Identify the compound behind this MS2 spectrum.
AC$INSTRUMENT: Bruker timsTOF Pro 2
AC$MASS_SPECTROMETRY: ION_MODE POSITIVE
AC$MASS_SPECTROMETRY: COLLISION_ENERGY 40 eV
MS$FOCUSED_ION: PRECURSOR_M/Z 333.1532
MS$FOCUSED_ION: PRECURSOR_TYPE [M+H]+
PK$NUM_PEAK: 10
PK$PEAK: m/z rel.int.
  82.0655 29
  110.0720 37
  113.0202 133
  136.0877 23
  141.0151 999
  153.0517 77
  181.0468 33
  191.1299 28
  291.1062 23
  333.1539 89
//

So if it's [M+H]+, the molecule itself is 333.1532 - 1.0073 = 332.1459 Da.
Taking C17H18F2N4O from the 49 candidates at 10 ppm (+3.2 ppm error, RDBE 10).
Peak-by-peak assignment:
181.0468 C10H7F2O+, loss of C7H12N4
141.0151 C7H3F2O+, loss of C10H16N4
113.0202 C6H3F2+, loss of C11H16N4O
Substructure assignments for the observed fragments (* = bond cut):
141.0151 *C(=O)c1cc(F)cc(F)c1
113.0202 *c1cc(F)cc(F)c1
The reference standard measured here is 4-(4-cyclopropyl-4H-1,2,4-triazol-3-yl)-1-(3,5-difluorobenzoyl)piperidine, C17H18F2N4O, O=C(c1cc(F)cc(F)c1)N1CCC(c2nncn2C2CC2)CC1.
